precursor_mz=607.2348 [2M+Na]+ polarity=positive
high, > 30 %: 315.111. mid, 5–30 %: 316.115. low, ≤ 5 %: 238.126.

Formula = C15H17FN2O3
Fragments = 315.111 C15H17FN2NaO3+
Rdbe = 8
Instrument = Bruker timsTOF Pro 2
Collision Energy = 40 eV
Ccs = 222.0
